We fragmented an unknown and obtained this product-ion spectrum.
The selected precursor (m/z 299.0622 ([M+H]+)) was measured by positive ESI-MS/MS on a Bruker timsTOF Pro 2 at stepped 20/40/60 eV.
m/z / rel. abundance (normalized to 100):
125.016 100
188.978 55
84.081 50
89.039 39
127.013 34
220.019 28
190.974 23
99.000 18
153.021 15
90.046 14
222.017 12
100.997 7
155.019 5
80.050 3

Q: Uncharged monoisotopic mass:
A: 298.0543
Q: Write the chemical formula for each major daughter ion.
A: 220.019 C8H11ClNO2S+, 188.978 C7H6ClO2S+, 125.016 C7H6Cl+, 89.039 C7H5+, 84.081 C5H10N+
Q: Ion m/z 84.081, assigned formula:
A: C5H10N+
Q: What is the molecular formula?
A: C13H15ClN2O2S
Q: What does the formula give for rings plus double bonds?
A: 7
Q: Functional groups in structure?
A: nitrile; sulfonamide; benzene ring; aryl chloride
Q: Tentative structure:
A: Cc1ccc(Cl)c(S(=O)(=O)N(C)C2(C#N)CCC2)c1
